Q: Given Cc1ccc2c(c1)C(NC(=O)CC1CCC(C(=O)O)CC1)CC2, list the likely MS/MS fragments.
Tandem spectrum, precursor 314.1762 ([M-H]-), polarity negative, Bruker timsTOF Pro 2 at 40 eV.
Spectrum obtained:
strong (>30%): 314.176 123.082
medium (5-30%): 140.108 296.166 95.050 129.071 184.098 144.082
CCS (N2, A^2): 180.0
